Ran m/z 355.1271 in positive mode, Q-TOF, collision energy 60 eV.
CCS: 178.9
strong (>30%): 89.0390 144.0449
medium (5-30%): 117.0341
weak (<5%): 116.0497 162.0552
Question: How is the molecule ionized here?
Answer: [M+H]+
Question: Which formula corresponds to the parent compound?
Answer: C17H17F3N2O3
Question: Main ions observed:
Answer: 144.0449 C9H6NO+
Question: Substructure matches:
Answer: amide; benzene ring; pyridine; morpholine; trifluoromethyl
Question: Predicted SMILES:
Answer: CC1(C)CN(C(=O)c2cc3ccccc3c(=O)[nH]2)CC(C(F)(F)F)O1
